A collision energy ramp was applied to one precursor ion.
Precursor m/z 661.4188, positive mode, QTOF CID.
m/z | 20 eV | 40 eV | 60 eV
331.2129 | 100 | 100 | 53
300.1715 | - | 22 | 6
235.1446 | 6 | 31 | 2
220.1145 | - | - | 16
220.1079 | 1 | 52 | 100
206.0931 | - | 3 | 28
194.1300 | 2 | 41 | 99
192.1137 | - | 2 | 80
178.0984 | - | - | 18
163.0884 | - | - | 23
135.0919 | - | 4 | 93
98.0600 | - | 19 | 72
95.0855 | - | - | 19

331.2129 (C18H27N4O2+) is most intense at low collision energy but is overtaken by 220.1079 (C11H14N3O2+) at high collision energy.
Q: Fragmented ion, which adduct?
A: [2M+H]+
Q: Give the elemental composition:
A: C18H26N4O2
Q: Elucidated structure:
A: Cc1c(C2C(C(=O)NCC3=CCCCC3)CC(=O)N2C)cnn1C
